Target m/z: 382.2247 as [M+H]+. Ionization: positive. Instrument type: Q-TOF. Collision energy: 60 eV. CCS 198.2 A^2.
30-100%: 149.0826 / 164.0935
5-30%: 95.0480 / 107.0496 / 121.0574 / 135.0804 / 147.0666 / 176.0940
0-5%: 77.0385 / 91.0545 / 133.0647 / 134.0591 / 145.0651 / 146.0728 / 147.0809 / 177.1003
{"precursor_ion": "C21H28N5O2+", "formula": "C21H27N5O2", "smiles": "n1nc(CC)n2nc(NCC3(c4ccc(OCC)cc4)CCOCC3)ccc12"}
